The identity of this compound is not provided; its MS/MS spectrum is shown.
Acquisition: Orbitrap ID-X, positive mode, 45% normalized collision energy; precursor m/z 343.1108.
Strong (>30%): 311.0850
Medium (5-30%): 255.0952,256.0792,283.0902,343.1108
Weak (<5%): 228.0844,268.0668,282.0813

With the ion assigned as [M+H]+, the free molecule has mass 343.1108 - 1.0073 = 342.1035.
Taking C18H18N2O3S from the 45 candidates at 5 ppm (-0.8 ppm error, RDBE 11).
Can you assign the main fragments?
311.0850 C17H15N2O2S+, loss of methanol (CH4O)
283.0902 C16H15N2OS+, loss of C2H4O2
268.0668 C15H12N2OS+, loss of C3H7O2
256.0792 C15H14NOS+, loss of C3H5NO2
255.0952 C15H15N2S+, loss of C3H4O3
Candidate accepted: COC(=O)c1sc2nc3c(c(-c4ccc(C)o4)c2c1N)CCCC3, C18H18N2O3S.
